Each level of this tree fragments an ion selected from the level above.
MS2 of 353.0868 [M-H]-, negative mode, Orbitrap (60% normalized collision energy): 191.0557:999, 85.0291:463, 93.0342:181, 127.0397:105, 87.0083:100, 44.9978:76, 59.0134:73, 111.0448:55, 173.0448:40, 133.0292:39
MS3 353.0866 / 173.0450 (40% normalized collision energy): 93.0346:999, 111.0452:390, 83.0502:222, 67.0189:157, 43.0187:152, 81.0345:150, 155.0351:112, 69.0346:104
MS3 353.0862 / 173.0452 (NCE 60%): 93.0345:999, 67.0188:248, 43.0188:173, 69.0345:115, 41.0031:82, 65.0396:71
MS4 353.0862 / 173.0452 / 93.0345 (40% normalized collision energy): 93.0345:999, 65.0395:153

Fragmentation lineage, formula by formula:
C16H17O9-, minus C9H8O4 gives C7H9O5-, minus CH4O4 gives C6H5O-
formula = C16H18O9
class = Organic oxygen compounds > Organooxygen compounds > Alcohols and polyols
np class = Shikimates and Phenylpropanoids > Phenylpropanoids (C6-C3) > Cinnamic acids and derivatives
smiles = O=C(C=Cc1ccc(O)c(O)c1)OC1CC(O)(C(=O)O)CC(O)C1O
reported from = Malus pumila, Malus domestica, Hypericum perforatum and others
